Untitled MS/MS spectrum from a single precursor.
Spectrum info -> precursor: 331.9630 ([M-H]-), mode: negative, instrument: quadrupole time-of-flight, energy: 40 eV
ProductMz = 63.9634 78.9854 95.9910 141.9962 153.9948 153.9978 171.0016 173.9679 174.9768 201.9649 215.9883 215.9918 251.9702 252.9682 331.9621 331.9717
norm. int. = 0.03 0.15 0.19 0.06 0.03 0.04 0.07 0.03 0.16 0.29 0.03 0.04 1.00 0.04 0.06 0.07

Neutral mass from [M-H]-: 331.9630 + 1.0073 = 332.9703 Da.
formula_candidates=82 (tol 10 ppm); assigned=C12H9ClFNO3S2; error=+1.9 ppm; rdbe=8
Peak-by-peak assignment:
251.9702 C11H4ClFNOS-, loss of CH4O2S
215.9918 C11H3FNOS-, loss of CH5ClO2S
201.9649 C6H4NO3S2-, loss of C6H4ClF
95.9910 C4H2NS-, loss of C8H6ClFO3S
78.9854 CH3O2S-, loss of C11H5ClFNOS
Which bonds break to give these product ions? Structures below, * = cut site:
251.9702 *c1ccsc1NC(=O)c1ccc(F)cc1Cl
215.9918 *c1cc(F)ccc1C(=O)Nc1sccc1*
201.9649 *C(=O)Nc1sccc1S(C)(=O)=O
95.9910 *Nc1sccc1*
The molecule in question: 2-chloro-4-fluoro-N-(3-methanesulfonylthiophen-2-yl)benzamide (C12H9ClFNO3S2), SMILES CS(=O)(=O)c1ccsc1NC(=O)c1ccc(F)cc1Cl.
